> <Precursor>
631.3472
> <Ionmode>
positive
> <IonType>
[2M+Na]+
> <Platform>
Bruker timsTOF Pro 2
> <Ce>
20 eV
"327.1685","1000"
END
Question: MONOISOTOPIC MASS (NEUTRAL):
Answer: 304.1787
Question: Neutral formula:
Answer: C17H24N2O3
Question: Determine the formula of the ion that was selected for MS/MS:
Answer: C34H48N4NaO6+
